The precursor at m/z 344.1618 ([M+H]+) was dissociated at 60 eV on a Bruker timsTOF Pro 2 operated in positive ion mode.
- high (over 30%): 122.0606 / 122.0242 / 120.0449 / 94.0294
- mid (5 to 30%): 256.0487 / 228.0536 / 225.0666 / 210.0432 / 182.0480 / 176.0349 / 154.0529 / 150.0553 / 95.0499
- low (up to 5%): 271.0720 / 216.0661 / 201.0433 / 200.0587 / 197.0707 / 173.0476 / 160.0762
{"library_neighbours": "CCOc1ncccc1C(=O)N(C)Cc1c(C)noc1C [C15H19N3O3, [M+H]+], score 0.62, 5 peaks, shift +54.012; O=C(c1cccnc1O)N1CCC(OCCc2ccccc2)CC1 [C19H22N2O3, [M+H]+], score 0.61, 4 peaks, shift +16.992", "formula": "C18H21N3O4", "smiles": "CNC(=O)c1cc(OC)ccc1NC(=O)c1ccc(OC(C)C)nc1"}
